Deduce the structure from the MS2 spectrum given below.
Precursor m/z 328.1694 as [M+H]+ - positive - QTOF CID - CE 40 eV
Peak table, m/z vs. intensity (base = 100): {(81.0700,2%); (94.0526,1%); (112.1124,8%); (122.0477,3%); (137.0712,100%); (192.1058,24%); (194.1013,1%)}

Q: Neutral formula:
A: C15H25N3O3S
Q: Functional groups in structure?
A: amide; sulfone; pyrazole
Q: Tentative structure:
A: N(C)(C(=O)c1cc(C(C)C)[nH]n1)C1CCCCC1S(C)(=O)=O
